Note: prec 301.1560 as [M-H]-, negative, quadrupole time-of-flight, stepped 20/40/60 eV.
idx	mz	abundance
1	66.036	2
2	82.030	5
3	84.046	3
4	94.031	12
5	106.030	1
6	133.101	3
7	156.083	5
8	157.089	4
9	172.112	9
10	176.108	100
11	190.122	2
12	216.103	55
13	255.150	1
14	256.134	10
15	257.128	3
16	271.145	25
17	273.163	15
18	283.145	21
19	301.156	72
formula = C17H22N2O3
precursor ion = C17H21N2O3-
fragments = 271.145 C16H19N2O2-; 216.103 C13H14NO2-; 176.108 C11H14NO-
groups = amide; alcohol; benzene ring; alkyne
smiles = CC(C)(C)c1ccc(C(=O)NCC(=O)NCC#CCO)cc1
